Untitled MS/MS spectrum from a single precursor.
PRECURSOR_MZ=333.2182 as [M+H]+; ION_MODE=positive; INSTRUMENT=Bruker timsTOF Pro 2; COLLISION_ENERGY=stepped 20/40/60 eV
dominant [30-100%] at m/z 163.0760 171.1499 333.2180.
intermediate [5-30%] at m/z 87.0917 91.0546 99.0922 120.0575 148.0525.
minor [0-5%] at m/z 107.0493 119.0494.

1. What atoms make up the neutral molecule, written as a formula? C19H28N2O3
2. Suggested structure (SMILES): O1CCC(N2CCN(C(=O)c3ccc(C(C)C)cc3O)CC2)CC1
3. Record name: 2-[4-(oxan-4-yl)piperazine-1-carbonyl]-5-(propan-2-yl)phenol
